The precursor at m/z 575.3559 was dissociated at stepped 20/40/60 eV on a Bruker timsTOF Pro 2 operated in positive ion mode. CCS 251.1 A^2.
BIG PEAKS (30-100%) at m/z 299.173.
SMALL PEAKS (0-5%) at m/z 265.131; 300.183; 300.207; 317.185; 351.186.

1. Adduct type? [2M+Na]+
2. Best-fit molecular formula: C16H24N2O2
3. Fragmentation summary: 299.173 C16H24N2NaO2+
4. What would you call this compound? 1-{4-[3-(2-methylpropyl)morpholine-4-carbonyl]phenyl}methanamine
5. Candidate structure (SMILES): CC(C)CC1COCCN1C(=O)c1ccc(CN)cc1
